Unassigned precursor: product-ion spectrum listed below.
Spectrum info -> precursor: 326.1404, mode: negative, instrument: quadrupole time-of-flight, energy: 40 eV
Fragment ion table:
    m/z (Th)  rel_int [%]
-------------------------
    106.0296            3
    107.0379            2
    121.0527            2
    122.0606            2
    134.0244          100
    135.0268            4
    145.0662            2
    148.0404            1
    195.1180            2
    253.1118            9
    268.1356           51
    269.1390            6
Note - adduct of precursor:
[M-H]-
So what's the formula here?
C19H21NO4
Proposed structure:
Cc1cc(C)cc(CC(=O)N(C)c2ccc(OCC(=O)O)cc2)c1
